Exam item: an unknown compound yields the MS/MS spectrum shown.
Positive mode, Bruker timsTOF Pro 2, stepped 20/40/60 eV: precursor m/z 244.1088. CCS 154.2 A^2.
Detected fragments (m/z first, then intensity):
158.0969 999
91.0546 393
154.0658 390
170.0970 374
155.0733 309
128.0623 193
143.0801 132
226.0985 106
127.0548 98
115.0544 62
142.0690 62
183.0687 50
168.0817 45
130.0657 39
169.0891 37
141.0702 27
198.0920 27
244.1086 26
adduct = [M+H]+
formula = C13H13N3O2
smiles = Cc1ccc(-n2nnc(C(=O)O)c2C2CC2)cc1
